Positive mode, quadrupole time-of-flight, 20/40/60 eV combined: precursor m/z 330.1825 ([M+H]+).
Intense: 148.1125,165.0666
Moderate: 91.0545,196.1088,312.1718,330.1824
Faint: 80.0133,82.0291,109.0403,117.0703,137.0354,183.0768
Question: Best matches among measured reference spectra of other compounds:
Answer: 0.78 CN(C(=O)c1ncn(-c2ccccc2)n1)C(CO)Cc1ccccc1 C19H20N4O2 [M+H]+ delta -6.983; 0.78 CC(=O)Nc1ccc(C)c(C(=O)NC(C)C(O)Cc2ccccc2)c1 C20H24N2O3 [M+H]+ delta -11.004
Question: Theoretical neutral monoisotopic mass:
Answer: 329.1739
Question: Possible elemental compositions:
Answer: C15H24FN3O4 (+0.4 ppm), C11H29ClN5O2P (+1.5 ppm), C9H28N7O2PS (-3.2 ppm), C18H23N3O3 (+3.9 ppm), C13H29F2N3S2 (-5.7 ppm); 34 CHNOPSFCl formulas within 10 ppm
Question: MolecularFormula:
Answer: C18H23N3O3
Question: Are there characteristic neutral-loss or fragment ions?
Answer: 91.0545 = benzyl/tropylium
Question: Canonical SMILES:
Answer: Cc1c(C(=O)N(C)C(CO)Cc2ccccc2)nn2c1OCCC2
